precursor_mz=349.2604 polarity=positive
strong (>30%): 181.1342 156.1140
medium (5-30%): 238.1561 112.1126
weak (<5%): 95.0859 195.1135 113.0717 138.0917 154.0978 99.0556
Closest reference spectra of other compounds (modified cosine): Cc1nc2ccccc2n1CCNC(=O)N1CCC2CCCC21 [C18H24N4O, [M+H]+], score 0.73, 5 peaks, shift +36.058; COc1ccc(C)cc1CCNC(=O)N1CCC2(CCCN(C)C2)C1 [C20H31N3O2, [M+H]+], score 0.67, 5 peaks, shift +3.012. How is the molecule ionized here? [M+H]+. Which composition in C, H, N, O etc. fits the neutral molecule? C19H32N4O2. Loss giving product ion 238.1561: C7H13N. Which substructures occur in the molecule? amide; tertiary amine; urea; piperazine; pyrrolidine. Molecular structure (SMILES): O=C(NCCN1CCN(C(=O)C2CCC2)CC1)N1CC2CCCC2C1. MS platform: Bruker timsTOF Pro 2. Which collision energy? 40 eV. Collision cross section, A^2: 196.1.
